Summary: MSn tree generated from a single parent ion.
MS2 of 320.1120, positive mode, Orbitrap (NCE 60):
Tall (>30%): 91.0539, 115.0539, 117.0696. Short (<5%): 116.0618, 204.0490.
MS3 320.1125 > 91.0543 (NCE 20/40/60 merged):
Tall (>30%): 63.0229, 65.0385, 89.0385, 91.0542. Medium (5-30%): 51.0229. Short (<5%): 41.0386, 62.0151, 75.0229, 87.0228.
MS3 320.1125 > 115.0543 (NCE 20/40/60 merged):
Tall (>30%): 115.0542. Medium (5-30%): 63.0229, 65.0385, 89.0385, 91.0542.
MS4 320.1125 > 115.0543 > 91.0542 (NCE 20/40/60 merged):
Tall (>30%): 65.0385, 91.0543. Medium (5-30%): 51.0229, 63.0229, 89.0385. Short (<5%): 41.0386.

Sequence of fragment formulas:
C15H13F3N5+ -(C8H6F3N5)-> C7H7+
C15H13F3N5+ -(C6H6F3N5)-> C9H7+ -(C2)-> C7H7+
Adduct: [M+H]+
Formula: C15H12F3N5
Smiles: FC(F)(F)c1cc(NCC2Cc3ccccc32)n2ncnc2n1
Name: N-({bicyclo[4.2.0]octa-1,3,5-trien-7-yl}methyl)-5-(trifluoromethyl)-[1,2,4]triazolo[1,5-a]pyrimidin-7-amine
